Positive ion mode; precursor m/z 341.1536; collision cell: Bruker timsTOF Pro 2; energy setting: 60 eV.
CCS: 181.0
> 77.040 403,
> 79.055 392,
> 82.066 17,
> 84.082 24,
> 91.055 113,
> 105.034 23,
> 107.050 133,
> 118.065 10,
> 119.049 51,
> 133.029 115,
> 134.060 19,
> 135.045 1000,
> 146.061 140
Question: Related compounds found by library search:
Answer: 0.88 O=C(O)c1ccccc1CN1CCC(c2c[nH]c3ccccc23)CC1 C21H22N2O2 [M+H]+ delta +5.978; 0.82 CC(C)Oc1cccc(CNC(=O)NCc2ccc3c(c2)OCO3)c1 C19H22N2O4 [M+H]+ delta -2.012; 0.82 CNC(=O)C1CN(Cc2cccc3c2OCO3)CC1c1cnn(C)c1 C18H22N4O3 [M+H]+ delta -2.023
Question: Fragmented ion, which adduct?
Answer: [M+H]+
Question: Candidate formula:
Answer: C16H24N2O4S
Question: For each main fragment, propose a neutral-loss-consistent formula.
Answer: 135.045 C8H7O2+, 79.055 C6H7+, 77.040 C6H5+
Question: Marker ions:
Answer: 105.034 = benzoyl; 91.055 = benzyl/tropylium; 84.082 = tetrahydropyridinium (piperidine type); 77.040 = phenyl
Question: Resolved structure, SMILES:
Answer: CCCS(=O)(=O)NC1CCN(Cc2ccccc2C(=O)O)CC1
